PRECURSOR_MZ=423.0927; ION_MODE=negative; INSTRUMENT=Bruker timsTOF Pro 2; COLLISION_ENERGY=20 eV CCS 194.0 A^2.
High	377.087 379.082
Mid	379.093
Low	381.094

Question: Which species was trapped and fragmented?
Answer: [M+HCOO]-
Question: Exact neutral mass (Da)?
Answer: 378.0943
Question: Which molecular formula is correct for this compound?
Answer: C18H23BrN2O2
Question: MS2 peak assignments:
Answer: 377.087 C18H22BrN2O2-
Question: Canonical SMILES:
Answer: O=C(NC12CCC(CC1)CC2)C1CCOC1c1cncc(Br)c1
